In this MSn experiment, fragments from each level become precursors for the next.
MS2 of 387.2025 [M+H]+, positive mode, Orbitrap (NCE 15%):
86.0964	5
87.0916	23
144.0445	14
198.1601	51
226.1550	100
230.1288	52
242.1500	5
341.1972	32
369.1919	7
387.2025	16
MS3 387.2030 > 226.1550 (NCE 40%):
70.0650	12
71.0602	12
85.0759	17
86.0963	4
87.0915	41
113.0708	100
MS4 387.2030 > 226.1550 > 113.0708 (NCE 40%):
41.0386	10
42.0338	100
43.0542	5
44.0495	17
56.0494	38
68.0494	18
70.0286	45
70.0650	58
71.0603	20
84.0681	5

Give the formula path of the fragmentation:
C20H27N4O4+ -(C9H7NO2)-> C11H20N3O2+ -(C6H11NO)-> C5H9N2O+
- Provide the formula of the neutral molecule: C20H26N4O4
- Canonical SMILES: CCC(C)C(NC(=O)N1CCN(C(=O)c2cc3ccccc3[nH]2)CC1)C(=O)O
